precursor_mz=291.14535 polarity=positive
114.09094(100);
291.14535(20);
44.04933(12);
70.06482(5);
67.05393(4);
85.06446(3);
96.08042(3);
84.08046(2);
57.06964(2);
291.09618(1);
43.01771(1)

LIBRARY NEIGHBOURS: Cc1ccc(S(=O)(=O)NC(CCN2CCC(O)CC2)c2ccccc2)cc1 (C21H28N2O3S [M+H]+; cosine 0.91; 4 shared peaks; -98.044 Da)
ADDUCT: [M+H]+
FORMULA: C14H18N4O3
PRECURSOR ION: C14H19N4O3+
FRAGMENTS: 114.09094 C6H12NO+, 70.06482 C4H8N+, 44.04933 C2H6N+
DIAGNOSTIC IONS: 70.06482 = pyrrolinium (proline/pyrrolidine immonium)
GROUPS: amide; alcohol; tertiary amine; benzene ring; pyrrolidine; imidazole
SMILES: O=C(CN1CCCC1CO)Nc1ccc2[nH]c(=O)[nH]c2c1
INSTRUMENT: Orbitrap ID-X
COLLISION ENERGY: merged NCE 20/30/60
